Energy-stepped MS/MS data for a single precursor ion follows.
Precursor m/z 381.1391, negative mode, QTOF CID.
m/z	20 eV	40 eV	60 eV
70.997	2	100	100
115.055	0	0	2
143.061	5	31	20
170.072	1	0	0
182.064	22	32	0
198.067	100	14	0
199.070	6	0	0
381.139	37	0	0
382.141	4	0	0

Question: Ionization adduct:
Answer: [M-H]-
Question: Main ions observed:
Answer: 198.067 C11H8N3O-, 182.064 C9H12NOS-
Question: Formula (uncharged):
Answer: C20H22N4O2S
Question: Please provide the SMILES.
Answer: Cc1nc(C2CCCOC2)sc1C(=O)NCc1ccc(-c2ccn[nH]2)cc1
